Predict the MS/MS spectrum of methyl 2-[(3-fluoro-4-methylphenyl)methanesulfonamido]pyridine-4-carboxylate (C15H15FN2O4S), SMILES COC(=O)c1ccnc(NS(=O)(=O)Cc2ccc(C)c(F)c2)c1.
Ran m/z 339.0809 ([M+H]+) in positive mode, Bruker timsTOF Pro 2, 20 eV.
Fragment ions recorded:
m/z: 123.0611 Int.: 999,
m/z: 153.0664 Int.: 85,
m/z: 275.1196 Int.: 430,
m/z: 339.0815 Int.: 28
CCS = 169.1
